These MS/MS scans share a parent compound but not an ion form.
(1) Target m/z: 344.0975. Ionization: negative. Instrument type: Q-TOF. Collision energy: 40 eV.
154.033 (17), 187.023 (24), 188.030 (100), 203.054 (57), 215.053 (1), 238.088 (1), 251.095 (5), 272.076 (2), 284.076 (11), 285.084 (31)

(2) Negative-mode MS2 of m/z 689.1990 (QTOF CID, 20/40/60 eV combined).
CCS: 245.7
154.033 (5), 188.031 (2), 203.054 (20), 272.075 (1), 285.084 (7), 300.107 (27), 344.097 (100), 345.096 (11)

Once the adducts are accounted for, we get 345.1048 from 344.0975 as [M-H]-, 345.1031 from 689.1990 as [2M-H]-.
Determine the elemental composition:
C18H19NO4S
Exercise: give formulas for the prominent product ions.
from the [2M-H]- precursor, 344.097 C18H18NO4S-, 300.107 C17H18NO2S-, 203.054 C12H11OS-, 154.033 C7H8NOS-
Annotated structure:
COc1ccc(-c2cc(C(=O)N3CCCC3C(=O)O)sc2C)cc1
